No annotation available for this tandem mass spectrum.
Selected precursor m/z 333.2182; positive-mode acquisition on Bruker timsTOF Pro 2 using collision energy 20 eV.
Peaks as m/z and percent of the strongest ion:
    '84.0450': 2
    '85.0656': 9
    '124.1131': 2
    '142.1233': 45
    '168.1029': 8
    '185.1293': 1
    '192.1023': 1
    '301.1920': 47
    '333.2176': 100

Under [M+H]+, neutral M equals 333.2182 - 1.0073 = 332.2109 Da.
Tolerance 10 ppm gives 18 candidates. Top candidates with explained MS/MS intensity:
C16H29FN2O4 -0.6 ppm, 99%
C12H28N8OS +0.7 ppm, 100%
C19H28N2O3 +2.8 ppm, 100%
C13H29N6O2P +5.9 ppm, 100%
Equal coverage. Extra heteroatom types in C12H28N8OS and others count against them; C19H28N2O3 stands (+2.8 ppm, RDBE 7).
Subformula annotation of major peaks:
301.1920 C18H25N2O2+, loss of methanol (CH4O)
168.1029 C9H14NO2+, loss of C10H15NO
142.1233 C8H16NO+, loss of C11H13NO2
85.0656 C5H9O+, loss of C14H20N2O2
Matched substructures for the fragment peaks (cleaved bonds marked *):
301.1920 *CC(Cc1ccccc1)NC(=O)N1CC(C)OC2(CCC2)C1
168.1029 *C(=O)N1CC(C)OC2(CCC2)C1
142.1233 *N1CC(C)OC2(CCC2)C1
85.0656 *CC1(O*)CCC1
What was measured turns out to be COCC(Cc1ccccc1)NC(=O)N1CC(C)OC2(CCC2)C1, i.e. C19H28N2O3.
